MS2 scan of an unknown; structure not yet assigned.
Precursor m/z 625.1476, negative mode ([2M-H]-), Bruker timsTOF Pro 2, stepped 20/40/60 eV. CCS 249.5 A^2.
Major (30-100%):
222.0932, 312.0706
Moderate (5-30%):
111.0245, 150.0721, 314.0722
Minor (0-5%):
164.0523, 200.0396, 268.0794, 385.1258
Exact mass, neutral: 313.0784. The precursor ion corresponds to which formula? C28H31F2N2O8S2-. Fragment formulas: 312.0706 C14H15FNO4S-, 222.0932 C12H13FNO2-, 150.0721 C9H9FN-. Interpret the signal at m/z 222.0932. C12H13FNO2-. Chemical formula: C14H16FNO4S. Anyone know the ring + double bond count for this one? 7. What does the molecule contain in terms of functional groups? carboxylic acid; amide; thioether; benzene ring; aryl fluoride. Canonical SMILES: CC(Oc1cccc(F)c1)C(=O)NC1(C(=O)O)CCSC1.
